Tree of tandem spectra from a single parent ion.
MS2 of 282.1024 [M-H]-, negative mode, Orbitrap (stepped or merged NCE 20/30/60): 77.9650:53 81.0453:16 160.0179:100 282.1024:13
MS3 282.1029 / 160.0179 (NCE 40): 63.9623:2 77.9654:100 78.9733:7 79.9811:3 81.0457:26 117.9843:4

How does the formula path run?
C11H16N5O2S-, minus C7H10N2 gives C4H6N3O2S-
1. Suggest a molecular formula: C11H17N5O2S
2. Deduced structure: Cc1c(C(C)NS(=O)(=O)c2cnn(C)c2)cnn1C
